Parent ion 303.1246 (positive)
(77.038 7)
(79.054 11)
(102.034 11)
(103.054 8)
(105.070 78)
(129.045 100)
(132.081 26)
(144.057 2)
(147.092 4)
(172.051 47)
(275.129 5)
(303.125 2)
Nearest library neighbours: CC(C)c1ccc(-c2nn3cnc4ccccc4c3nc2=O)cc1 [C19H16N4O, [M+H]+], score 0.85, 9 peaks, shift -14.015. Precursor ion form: [M+H]+. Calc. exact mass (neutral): 302.1168. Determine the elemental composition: C18H14N4O. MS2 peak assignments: 105.070 C8H9+, 103.054 C8H7+, 77.038 C6H5+. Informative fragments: 77.038 = phenyl. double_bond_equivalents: 14. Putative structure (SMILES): Cc1ccc(-c2nn3cnc4ccccc4c3nc2=O)cc1C. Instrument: Bruker timsTOF Pro 2. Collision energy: 40 eV. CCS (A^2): 171.3.
